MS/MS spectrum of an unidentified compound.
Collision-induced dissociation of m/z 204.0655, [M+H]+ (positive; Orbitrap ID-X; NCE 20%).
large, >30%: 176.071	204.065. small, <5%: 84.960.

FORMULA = C11H9NO3
SMILES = Cc1ccc2[nH]c(C(=O)O)cc(=O)c2c1
NAME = 6-methyl-4-oxo-1,4-dihydroquinoline-2-carboxylic acid
